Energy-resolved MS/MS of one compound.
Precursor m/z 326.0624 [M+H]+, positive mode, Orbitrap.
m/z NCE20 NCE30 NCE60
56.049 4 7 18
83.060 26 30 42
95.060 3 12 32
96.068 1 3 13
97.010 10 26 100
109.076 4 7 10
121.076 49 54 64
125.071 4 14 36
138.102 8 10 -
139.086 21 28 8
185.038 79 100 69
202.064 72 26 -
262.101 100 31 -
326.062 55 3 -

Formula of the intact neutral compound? C13H15N3O3S2
Structure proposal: Cn1ccnc1S(=O)(=O)C1CN(C(=O)Cc2ccsc2)C1
